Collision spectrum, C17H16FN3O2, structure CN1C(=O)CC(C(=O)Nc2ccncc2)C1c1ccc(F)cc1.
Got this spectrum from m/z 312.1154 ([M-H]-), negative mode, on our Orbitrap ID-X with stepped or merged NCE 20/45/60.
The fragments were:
+++, 30-100%	312.1157 [C17H15FN3O2-], 93.0453 [C5H5N2-]
++, 5-30%	174.0428 [C9H6N2O2-], 145.0402 [C8H5N2O-], 41.9981 [CNO-]
+, 0-5%	175.0507 [C9H7N2O2-], 135.0609 [C9H8F-], 147.0558 [C8H7N2O-], 112.0399 [C5H6NO2-], 212.0876, 133.0453 [C9H6F-]
